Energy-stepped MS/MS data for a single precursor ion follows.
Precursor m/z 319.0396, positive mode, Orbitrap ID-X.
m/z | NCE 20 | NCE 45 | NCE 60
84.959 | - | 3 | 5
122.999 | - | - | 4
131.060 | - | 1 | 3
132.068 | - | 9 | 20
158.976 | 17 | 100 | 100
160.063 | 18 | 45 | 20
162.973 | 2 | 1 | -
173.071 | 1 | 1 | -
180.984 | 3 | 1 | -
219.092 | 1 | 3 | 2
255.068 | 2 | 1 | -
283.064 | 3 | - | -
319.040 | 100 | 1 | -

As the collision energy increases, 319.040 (C16H13Cl2N2O+) gives way to 158.976 (C7H5Cl2+) as the dominant ion.
How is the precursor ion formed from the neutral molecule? [M+H]+. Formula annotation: C16H12Cl2N2O. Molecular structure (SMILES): Cc1nc2ccccc2n(Cc2c(Cl)cccc2Cl)c1=O.
